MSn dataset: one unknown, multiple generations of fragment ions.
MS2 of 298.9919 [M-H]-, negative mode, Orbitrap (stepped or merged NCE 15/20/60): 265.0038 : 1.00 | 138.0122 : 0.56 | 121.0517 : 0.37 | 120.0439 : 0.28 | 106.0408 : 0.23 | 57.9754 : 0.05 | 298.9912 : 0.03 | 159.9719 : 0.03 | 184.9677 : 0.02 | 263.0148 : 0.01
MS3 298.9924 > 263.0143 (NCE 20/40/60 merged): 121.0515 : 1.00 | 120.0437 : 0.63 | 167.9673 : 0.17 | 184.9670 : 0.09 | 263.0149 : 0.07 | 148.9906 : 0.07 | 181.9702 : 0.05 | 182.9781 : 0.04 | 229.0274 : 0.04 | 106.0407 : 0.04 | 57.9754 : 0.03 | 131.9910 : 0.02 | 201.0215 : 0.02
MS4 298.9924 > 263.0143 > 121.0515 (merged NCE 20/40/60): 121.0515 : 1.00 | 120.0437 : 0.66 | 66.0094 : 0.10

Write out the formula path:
C11H9Cl2N4S- -(ClH)-> C11H8ClN4S- -(C6H3ClS)-> C5H5N4-
Q: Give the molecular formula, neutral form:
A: C11H10Cl2N4S
Q: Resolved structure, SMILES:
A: Cc1cc2n(n1)SC(Nc1cc(Cl)ccc1Cl)N2
